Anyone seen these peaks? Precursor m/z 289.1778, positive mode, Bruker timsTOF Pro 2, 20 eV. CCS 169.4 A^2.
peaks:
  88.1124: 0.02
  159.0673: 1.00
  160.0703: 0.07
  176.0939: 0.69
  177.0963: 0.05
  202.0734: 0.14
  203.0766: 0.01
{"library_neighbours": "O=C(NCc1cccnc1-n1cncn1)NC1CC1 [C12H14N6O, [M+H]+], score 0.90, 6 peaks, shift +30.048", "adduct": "[M+H]+", "neutral_mass": "288.1699", "candidate_formulas": "C11H21FN6O2 (-1.7 ppm), C14H20N6O (+2.3 ppm), C13H24F4O2 (-2.5 ppm), C18H24O3 (-7.0 ppm), C16H29ClS (+9.3 ppm); 15 CHNOPSFCl formulas within 10 ppm", "formula": "C14H20N6O", "precursor_ion": "C14H21N6O+", "fragments": "202.0734 C9H8N5O+, 176.0939 C8H10N5+, 159.0673 C8H7N4+", "smiles": "CC(C)C(C)NC(=O)NCc1cccnc1-n1cncn1"}
